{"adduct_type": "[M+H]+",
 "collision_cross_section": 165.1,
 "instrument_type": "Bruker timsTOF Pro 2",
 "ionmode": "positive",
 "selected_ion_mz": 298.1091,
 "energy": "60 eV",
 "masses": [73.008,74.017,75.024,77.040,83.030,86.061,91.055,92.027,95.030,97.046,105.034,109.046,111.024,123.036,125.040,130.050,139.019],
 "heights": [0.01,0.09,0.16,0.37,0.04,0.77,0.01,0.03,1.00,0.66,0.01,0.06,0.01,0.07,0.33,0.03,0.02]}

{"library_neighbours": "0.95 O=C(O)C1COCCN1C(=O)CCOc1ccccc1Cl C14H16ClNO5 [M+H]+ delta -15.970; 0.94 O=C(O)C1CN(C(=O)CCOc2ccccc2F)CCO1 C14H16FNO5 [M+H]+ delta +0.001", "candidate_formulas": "C15H20FNS2 (-1.0 ppm), C14H16FNO5 (+1.9 ppm), C9H20ClN5O2S (-2.7 ppm), C9H17ClF5N3 (-4.4 ppm), C13H17FN3O2P (-8.1 ppm); 30 CHNOPSFCl formulas within 10 ppm", "formula": "C14H16FNO5", "fragments": "125.040 C7H6FO+, 109.046 C7H6F+, 97.046 C6H6F+, 95.030 C6H4F+, 86.061 C4H8NO+", "smiles": "C(CC(=O)N1CCOCC1C(=O)O)Oc1ccccc1F"}
